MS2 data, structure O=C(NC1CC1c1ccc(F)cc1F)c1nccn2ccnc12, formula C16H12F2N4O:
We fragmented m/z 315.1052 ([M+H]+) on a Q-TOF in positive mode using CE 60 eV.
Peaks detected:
strong (>30%): 127.036 118.040 133.045 151.036
medium (5-30%): 120.056 91.030 249.070 153.052 107.030 101.020
weak (<5%): 93.045 223.065 250.078 105.045 136.051 132.056
Collision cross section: 174.7
